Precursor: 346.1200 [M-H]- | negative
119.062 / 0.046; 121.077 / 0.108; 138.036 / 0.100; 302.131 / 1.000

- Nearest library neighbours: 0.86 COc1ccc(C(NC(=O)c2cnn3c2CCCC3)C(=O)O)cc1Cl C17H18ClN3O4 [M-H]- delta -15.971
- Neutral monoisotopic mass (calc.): 347.1281
- Which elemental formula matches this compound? C17H18FN3O4
- Determine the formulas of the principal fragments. 302.131 C16H17FN3O2-; 138.036 C7H5FNO-; 121.077 C7H9N2-; 119.062 C7H7N2-
- Structure, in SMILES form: COc1ccc(C(NC(=O)c2n[nH]c3c2CCCC3)C(=O)O)cc1F
- Which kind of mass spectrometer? Bruker timsTOF Pro 2
- Collision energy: 20/40/60 eV combined
- Collision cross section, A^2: 248.0
